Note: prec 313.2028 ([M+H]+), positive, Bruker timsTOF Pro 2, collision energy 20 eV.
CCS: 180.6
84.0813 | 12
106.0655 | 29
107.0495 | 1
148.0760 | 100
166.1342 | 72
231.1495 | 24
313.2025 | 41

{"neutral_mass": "312.1950", "formula": "C18H24N4O", "precursor_ion": "C18H25N4O+", "rdbe": "9", "groups": "amide; tertiary amine; benzene ring; piperidine; pyrazole", "smiles": "CC(=O)Nc1ccc(CN2CCCC(n3cc(C)cn3)C2)cc1", "name": "N-(4-{[3-(4-methyl-1H-pyrazol-1-yl)piperidin-1-yl]methyl}phenyl)acetamide"}
